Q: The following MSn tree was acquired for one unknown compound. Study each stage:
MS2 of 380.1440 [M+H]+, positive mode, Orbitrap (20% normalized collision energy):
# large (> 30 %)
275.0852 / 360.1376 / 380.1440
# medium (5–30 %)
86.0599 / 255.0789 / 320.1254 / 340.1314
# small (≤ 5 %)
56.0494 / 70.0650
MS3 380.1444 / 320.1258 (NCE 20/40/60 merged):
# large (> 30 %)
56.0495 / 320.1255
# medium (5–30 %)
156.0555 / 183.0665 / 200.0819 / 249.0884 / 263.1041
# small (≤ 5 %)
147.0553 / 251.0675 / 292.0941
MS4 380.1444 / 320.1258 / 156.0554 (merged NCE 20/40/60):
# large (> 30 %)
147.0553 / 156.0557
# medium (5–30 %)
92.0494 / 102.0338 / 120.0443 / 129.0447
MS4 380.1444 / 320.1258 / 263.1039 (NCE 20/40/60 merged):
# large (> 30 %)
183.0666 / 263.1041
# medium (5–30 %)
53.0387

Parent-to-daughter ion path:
C16H17F3N7O+, minus F3H3 gives C16H14N7O+, minus C2H3NO gives C14H11N6+
formula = C16H16F3N7O
smiles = N#Cc1cnc(Nc2cc(NCC3CNCCO3)c(C(F)(F)F)cn2)cn1
